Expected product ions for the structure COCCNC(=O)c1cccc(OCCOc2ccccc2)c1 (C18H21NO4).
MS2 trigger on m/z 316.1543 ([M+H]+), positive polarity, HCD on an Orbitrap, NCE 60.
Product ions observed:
peak_mz,height,assignment
65.0385,0.12,C5H5+
91.0541,0.15,C7H7+
93.0698,0.13,C7H9+
111.0440,0.36,
121.0283,1.00,C7H5O2+
121.0647,0.16,C8H9O+
135.0678,0.12,C8H9NO+
141.0698,0.44,
163.0627,0.12,C9H9NO2+
169.0649,0.12,
170.0727,0.40,
241.0860,0.21,C15H13O3+
